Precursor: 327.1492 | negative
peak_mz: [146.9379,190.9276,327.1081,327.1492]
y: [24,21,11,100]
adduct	[M-H]-
formula	C14H24N4O3S
instrument	Orbitrap ID-X
collision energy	20% (normalized)
